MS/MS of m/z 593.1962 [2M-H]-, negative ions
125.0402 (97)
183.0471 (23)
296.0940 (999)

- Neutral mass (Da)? 297.1013
- Molecular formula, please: C14H16FNO5
- Major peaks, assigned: 296.0940 C14H15FNO5-
- Translate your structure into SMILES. Fc1ccc(C)cc1OCC(=O)N1CCOCC1C(=O)O
- Instrument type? Bruker timsTOF Pro 2
- Collision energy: 20 eV
- Collision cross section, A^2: 229.6
